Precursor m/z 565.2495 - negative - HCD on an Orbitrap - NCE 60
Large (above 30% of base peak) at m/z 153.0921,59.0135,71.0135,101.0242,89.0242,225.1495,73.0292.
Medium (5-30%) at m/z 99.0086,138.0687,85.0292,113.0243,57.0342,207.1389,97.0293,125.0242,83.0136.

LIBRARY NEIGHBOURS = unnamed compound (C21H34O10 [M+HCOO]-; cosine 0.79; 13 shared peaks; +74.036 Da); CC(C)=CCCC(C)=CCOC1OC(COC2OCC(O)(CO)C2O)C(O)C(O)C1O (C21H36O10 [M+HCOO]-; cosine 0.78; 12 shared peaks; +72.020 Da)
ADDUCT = [M+HCOO]-
FORMULA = C24H40O12
DIAGNOSTIC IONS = 113.0243 = hexuronic-acid or hexose ring fragment, 59.0135 = acetate or sugar cross-ring ion
CLASS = Fatty acyl glycosides
NP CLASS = Terpenoids / Apocarotenoids
GROUPS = ketone; alcohol; glycoside
SMILES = CC(C=CC1(O)C(C)CC(=O)CC1(C)C)OC1OC(COC2OCC(O)C(O)C2O)C(O)C(O)C1O
